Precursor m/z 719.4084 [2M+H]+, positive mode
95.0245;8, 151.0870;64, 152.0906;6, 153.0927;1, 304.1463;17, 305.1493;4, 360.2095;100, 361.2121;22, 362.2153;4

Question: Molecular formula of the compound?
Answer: C20H26FN3O2
Question: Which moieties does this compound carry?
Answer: amide, benzene ring, pyrazole, aryl fluoride
Question: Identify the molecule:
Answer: 1-tert-butyl-N-{[4-(4-fluorophenyl)oxan-4-yl]methyl}-1H-pyrazole-4-carboxamide
Question: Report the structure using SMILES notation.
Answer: C1(CNC(=O)c2cnn(C(C)(C)C)c2)(c2ccc(F)cc2)CCOCC1
Question: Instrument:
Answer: Bruker timsTOF Pro 2
Question: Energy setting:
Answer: 40 eV
Question: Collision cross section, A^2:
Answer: 273.9
